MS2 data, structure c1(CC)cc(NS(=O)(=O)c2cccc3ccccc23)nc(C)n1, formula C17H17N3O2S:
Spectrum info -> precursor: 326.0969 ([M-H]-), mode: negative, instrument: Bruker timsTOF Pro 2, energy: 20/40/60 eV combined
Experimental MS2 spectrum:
326.0972 ... 100, 262.1356 ... 36, 142.0665 ... 20, 120.0573 ... 19, 136.0883 ... 17, 207.0935 ... 10
95.0617 ... 8, 183.0929 ... 6, 166.0659 ... 5, 143.0504 ... 5, 119.0618 ... 3, 246.1032 ... 3
65.0151 ... 3
